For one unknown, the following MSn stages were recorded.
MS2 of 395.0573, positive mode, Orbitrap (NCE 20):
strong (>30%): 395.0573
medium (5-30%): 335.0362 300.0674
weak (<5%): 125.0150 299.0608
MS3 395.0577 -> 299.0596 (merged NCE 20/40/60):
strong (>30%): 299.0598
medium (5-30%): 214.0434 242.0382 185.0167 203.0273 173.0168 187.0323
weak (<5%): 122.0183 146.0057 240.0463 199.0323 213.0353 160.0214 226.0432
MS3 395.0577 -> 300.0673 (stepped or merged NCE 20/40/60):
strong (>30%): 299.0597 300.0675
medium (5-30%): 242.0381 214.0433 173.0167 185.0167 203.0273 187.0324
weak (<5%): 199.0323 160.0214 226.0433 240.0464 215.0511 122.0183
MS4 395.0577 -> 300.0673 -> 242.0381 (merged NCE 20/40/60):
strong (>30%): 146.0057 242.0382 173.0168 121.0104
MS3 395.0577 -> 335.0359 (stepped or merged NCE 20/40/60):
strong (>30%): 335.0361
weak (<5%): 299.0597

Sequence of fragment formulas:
C16H16ClN4O4S+ -(C2H5ClO2)-> C14H11N4O2S+
C16H16ClN4O4S+ -(C2H4O2)-> C14H12ClN4O2S+
Selected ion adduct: [M+H]+. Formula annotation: C16H15ClN4O4S. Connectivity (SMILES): n1c(Sc2cccc(Cl)c2)n(CC(=O)OC)c2c1c(=O)n(C)c(=O)n2C. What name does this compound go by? methyl {8-[(3-chlorophenyl)sulfanyl]-1,3-dimethyl-2,6-dioxo-1,2,3,6-tetrahydro-9H-purin-9-yl}acetate.
